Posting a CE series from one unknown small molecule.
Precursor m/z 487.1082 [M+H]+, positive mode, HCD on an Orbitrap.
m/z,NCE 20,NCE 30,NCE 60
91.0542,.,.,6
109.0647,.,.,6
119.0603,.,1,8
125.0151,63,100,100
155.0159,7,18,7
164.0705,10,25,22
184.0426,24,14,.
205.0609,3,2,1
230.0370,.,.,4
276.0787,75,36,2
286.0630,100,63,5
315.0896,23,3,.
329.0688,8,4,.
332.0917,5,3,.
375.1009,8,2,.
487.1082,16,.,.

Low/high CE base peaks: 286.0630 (C16H13ClNO2+) / 125.0151 (C7H6Cl+).
FORMULA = C24H23ClN2O5S
SMILES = Cc1ccc(S(=O)(=O)N(CC(=O)Nc2ccc3c(c2)OCCO3)Cc2ccc(Cl)cc2)cc1
